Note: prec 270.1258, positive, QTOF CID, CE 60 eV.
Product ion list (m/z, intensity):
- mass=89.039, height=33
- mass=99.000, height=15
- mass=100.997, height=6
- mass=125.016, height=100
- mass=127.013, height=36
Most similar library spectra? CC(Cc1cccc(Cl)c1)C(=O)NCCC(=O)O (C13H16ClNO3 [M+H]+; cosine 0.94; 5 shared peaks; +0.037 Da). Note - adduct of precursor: [M+H]+. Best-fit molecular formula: C14H20ClNO2. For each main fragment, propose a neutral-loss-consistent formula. 125.016 C7H6Cl+, 89.039 C7H5+. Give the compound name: 2-(2-chlorophenyl)-N-(2-hydroxy-4-methylpentyl)acetamide. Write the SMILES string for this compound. O=C(Cc1ccccc1Cl)NCC(O)CC(C)C.
